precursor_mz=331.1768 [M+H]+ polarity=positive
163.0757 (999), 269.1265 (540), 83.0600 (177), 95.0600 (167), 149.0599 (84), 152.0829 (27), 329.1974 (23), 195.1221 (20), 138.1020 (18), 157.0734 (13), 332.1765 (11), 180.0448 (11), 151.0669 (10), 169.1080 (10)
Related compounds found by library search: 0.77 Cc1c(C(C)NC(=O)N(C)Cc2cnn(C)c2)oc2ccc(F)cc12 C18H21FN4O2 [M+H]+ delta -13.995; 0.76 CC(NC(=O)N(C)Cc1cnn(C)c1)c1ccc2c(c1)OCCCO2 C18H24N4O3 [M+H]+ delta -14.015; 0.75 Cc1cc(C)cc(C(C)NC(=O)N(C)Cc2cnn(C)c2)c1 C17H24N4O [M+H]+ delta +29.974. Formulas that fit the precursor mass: C17H22N4O3 (+1.0 ppm), C9H26N6O5S (+3.0 ppm), C17H27FO3S (+9.2 ppm); 41 CHNOPSFCl formulas within 10 ppm. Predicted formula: C17H22N4O3. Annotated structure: CC(NC(=O)N(C)Cc1cnn(C)c1)c1ccc2c(c1)OCCO2. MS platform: Bruker timsTOF Pro 2. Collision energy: 20 eV. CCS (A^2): 178.3.
